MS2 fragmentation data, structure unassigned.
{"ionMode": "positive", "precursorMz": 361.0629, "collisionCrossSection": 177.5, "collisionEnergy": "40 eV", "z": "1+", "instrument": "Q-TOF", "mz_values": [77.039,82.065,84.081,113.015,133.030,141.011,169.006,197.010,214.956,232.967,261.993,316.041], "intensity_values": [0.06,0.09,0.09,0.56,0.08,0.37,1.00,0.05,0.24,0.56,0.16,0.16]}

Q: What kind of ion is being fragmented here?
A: [M+H]+
Q: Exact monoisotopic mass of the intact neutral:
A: 360.0547
Q: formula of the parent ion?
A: C14H18ClN2O5S+
Q: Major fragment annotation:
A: 261.993 C9H9ClNO4S+, 232.967 C8H6ClO4S+, 214.956 C8H4ClO3S+, 169.006 C8H6ClO2+, 113.015 C6H6Cl+
Q: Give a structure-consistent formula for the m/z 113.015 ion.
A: C6H6Cl+
Q: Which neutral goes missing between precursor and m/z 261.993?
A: C5H9NO
Q: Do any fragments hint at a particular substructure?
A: 84.081 = tetrahydropyridinium (piperidine type); 77.039 = phenyl
Q: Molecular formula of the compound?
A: C14H17ClN2O5S
Q: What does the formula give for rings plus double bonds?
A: 7
Q: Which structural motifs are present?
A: carboxylic acid; amide; sulfonamide; benzene ring; piperidine; aryl chloride
Q: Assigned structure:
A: Cc1c(C(=O)O)cc(Cl)cc1S(=O)(=O)N1CCC(C(N)=O)CC1
